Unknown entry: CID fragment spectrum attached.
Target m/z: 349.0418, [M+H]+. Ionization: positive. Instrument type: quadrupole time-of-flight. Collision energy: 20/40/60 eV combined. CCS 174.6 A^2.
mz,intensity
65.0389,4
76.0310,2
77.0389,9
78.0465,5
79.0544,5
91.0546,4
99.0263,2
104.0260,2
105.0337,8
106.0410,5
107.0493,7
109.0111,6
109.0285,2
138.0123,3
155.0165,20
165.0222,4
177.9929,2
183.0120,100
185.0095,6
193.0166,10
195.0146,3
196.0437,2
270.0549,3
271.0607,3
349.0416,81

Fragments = 193.0166 C9H6ClN2O+, 183.0120 C8H7O3S+, 155.0165 C7H7O2S+, 109.0111 C6H5S+, 107.0493 C7H7O+, 105.0337 C7H5O+, 78.0465 C6H6+, 77.0389 C6H5+
Diagnostic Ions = 105.0337 = benzoyl, 77.0389 = phenyl
Formula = C16H13ClN2O3S
Rdbe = 11
Smiles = CN(C(=O)c1cccc(S(C)(=O)=O)c1)c1cc(Cl)ccc1C#N
